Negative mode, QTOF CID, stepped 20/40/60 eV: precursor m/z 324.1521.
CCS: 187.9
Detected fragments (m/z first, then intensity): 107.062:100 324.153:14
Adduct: [M-H]-
Neutral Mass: 325.1590
Precursor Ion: C19H19FN3O-
Fragments: 107.062 C6H7N2-
Formula: C19H20FN3O
Rdbe: 11
Groups: urea; benzene ring; pyridine; aryl fluoride
Smiles: Cc1cc(NC(=O)N2CCC(=Cc3ccccc3F)CC2)ccn1
Name: 4-[(2-fluorophenyl)methylidene]-N-(2-methylpyridin-4-yl)piperidine-1-carboxamide
